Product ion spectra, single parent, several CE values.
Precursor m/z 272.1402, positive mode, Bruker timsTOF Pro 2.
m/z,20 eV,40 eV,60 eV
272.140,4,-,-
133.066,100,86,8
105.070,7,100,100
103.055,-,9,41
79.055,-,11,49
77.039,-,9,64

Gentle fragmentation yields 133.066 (C9H9O+) as the main ion, while stronger fragmentation makes 105.070 (C8H9+) the main ion.
{"adduct": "[M+H]+", "fragments": "133.066 C9H9O+, 105.070 C8H9+, 103.055 C8H7+, 77.039 C6H5+", "formula": "C15H17N3O2", "smiles": "Cc1cc(=O)[nH]c(CNC(=O)c2c(C)cccc2C)n1"}
